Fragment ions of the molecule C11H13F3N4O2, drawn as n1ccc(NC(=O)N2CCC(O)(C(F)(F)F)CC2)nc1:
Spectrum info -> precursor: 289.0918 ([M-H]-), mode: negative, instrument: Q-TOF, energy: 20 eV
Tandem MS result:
- >30%: 94.040 [C4H4N3-] / 219.088 [C10H11N4O2-] / 289.091 [C11H12F3N4O2-]
- 5-30%: 137.047 [C5H5N4O-]
- <5%: 98.060 [C5H8NO-] / 168.064 [C6H9F3NO-]
